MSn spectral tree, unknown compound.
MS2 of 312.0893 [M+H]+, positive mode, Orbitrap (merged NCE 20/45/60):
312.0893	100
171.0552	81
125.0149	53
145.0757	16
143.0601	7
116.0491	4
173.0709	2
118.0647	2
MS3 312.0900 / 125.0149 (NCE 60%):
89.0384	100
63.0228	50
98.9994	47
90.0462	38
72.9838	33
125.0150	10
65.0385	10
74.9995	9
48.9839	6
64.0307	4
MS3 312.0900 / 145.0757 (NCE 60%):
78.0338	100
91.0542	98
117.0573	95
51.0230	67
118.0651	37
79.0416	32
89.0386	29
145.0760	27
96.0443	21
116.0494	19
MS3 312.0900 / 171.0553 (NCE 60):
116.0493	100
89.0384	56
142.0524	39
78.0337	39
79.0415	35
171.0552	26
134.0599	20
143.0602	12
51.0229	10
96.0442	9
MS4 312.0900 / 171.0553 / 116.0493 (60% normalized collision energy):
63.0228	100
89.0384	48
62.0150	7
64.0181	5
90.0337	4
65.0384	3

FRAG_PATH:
C17H15ClN3O+, minus C10H9N3O gives C7H6Cl+
C17H15ClN3O+, minus C8H6ClNO gives C9H9N2+
C17H15ClN3O+, minus C7H8ClN gives C10H7N2O+, minus C2HNO gives C8H6N+
- Deduce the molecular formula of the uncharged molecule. C17H14ClN3O
- Propose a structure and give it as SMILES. c1c(Cl)cccc1CNC(=O)c1cccn1-c1cccnc1
- Library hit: N-[(3-CHLOROPHENYL)METHYL]-1-(PYRIDIN-3-YL)-1H-PYRROLE-2-CARBOXAMIDE
